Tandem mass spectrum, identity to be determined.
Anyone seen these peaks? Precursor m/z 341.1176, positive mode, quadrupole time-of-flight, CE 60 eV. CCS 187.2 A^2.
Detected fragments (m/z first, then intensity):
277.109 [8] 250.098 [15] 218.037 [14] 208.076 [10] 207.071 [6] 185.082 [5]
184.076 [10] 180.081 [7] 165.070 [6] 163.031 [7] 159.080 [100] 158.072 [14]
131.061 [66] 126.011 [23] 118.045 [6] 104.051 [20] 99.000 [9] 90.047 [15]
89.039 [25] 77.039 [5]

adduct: [M+H]+
formula: C18H17ClN4O
smiles: CCN(C(=O)c1ccc(-n2cncn2)c(C)c1)c1ccccc1Cl
